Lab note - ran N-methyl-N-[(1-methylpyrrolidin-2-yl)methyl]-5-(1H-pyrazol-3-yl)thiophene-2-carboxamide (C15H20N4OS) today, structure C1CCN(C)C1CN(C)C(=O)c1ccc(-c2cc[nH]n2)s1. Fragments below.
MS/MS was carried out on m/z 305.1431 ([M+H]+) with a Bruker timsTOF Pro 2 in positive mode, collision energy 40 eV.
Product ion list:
- 177.012 (1.00) (C8H5N2OS+)
- 98.097 (0.43) (C6H12N+)
- 121.011 (0.08)
- 70.065 (0.06) (C4H8N+)
- 179.008 (0.06)
- 149.016 (0.06) (C7H5N2S+)
- 105.045 (0.03)
- 84.081 (0.03) (C5H10N+)
- 96.081 (0.03) (C6H10N+)
- 208.054 (0.03) (C9H10N3OS+)
- 122.008 (0.02) (C6H4NS+)
CCS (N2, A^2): 173.2
